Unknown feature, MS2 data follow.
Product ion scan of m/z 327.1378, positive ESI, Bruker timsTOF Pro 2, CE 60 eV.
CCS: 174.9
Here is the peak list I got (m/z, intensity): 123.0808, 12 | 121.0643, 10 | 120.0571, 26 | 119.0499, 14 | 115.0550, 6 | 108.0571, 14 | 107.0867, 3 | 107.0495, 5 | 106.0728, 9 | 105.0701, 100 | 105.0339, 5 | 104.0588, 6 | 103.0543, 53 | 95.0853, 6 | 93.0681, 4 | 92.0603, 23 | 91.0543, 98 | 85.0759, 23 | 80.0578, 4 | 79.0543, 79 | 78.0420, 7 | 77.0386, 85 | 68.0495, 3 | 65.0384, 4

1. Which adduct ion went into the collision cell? [M+H]+
2. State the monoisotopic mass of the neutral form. 326.1300
3. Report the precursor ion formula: C15H23N2O4S+
4. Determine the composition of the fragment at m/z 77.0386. C6H5+
5. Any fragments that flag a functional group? 77.0386 = phenyl
6. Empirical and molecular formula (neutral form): C15H22N2O4S
7. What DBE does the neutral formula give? 6
8. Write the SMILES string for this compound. N1(S(=O)(=O)c2cc(C)c(C)cc2OC)CCN(C(C)=O)CC1
